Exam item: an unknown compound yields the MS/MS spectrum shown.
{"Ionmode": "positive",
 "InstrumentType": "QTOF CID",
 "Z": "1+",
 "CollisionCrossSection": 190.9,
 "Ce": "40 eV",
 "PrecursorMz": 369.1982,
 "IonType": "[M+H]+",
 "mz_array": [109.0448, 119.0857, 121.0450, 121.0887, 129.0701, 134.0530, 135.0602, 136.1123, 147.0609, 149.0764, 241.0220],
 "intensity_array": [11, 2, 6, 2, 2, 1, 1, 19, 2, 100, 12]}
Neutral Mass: 368.1900
Precursor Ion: C22H26FN2O2+
Fragments: 149.0764 C10H10F+; 136.1123 C9H14N+; 121.0450 C8H6F+; 109.0448 C7H6F+
Diagnostic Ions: 109.0448 = fluorobenzyl
Formula: C22H25FN2O2
Rdbe: 11
Groups: amide, benzene ring, aryl fluoride
Smiles: Cc1cc(C)c(NC(=O)CNC(=O)C2(c3cccc(F)c3)CCC2)c(C)c1
